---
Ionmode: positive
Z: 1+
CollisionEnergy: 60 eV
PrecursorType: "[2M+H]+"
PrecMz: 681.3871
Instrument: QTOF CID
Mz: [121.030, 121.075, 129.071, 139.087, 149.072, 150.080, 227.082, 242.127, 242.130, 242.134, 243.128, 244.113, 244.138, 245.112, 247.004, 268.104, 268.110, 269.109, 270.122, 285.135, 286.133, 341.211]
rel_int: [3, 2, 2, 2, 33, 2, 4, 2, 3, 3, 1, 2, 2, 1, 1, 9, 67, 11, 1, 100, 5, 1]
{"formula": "C19H24N4O2", "smiles": "CCc1nc(C)ncc1C(=O)Nc1ccc(C(=O)NC(C)(C)C)cc1"}
